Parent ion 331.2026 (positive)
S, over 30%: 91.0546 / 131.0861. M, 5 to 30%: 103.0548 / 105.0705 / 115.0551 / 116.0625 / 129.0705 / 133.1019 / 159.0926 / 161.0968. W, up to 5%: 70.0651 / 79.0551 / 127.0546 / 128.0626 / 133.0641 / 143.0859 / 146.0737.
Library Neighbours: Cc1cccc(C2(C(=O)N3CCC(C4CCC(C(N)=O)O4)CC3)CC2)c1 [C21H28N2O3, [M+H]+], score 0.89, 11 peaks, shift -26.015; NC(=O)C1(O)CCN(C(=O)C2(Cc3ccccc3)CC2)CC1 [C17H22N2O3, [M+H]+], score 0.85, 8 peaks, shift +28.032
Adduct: [M+H]+
Formula: C19H26N2O3
Rdbe: 8
Smiles: CN(C)C(=O)C1CCCN1C(=O)COc1ccc2c(c1)CCCC2
Instrument: Bruker timsTOF Pro 2
Collision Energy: 60 eV
Ccs: 184.4
